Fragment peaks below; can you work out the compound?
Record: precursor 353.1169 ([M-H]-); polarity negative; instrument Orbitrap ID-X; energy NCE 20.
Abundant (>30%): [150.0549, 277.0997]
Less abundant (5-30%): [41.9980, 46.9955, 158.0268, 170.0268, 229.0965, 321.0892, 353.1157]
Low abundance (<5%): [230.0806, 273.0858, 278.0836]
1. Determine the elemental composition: C16H22N2O5S
2. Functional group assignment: ester, amide, methoxy, thioether, benzene ring
3. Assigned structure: COC(=O)C(CCSC)NC(=O)CNC(=O)c1ccc(OC)cc1
